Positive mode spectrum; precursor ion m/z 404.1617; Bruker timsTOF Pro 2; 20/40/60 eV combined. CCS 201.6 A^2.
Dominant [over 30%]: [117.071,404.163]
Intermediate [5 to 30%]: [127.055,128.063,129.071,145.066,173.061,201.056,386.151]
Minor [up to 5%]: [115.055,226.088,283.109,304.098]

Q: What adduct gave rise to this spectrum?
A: [M+H]+
Q: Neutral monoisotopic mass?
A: 403.1532
Q: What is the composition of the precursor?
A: C23H22N3O4+
Q: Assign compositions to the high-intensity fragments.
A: 386.151 C23H20N3O3+, 129.071 C10H9+, 117.071 C9H9+
Q: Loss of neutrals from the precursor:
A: H2O (water) to 386.151
Q: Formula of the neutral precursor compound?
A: C23H21N3O4
Q: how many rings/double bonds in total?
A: 15
Q: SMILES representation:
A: Cc1ccc2c(=O)cc(C(=O)Nc3c(C)n(C)n(-c4ccccc4)c3=O)oc2c1C
Q: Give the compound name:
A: N-(1,5-dimethyl-3-oxo-2-phenyl-2,3-dihydro-1H-pyrazol-4-yl)-7,8-dimethyl-4-oxo-4H-chromene-2-carboxamide
